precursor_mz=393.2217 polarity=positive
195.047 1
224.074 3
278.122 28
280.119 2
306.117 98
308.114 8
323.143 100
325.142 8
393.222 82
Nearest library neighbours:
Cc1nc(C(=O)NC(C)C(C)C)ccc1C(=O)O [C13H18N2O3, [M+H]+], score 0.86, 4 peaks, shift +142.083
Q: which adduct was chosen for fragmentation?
[M+H]+
Neutral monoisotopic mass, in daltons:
392.2134
Neutral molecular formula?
C21H32N2O3S
Main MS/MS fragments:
323.143 C16H23N2O3S+; 306.117 C16H20NO3S+; 278.122 C15H20NO2S+
For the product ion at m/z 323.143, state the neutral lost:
C5H10
How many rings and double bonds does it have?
7
Translate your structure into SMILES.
CCC(C)(C)NC(=O)C1CCN(S(=O)(=O)c2ccc3c(c2)CCCC3)CC1
Which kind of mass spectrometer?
Bruker timsTOF Pro 2
Energy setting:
20 eV
CCS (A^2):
196.3
